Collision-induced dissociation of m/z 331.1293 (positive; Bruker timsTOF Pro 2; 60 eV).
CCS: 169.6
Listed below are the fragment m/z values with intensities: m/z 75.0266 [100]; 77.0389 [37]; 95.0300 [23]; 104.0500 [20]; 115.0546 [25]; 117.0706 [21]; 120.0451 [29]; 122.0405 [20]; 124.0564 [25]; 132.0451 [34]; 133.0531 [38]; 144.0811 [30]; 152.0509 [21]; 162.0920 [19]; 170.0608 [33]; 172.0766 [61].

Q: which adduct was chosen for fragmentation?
[M+H]+
How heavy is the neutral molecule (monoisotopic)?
330.1214
Formula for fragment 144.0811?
C10H10N+
Going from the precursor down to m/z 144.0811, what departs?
C5H11F2NO2S
Which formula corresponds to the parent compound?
C15H20F2N2O2S
What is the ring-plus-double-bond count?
6
Substructure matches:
amide, aniline nitrogen, thioether, benzene ring, pyrrolidine
What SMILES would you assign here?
CSC(C)C(=O)NC1CCN(c2ccccc2OC(F)F)C1
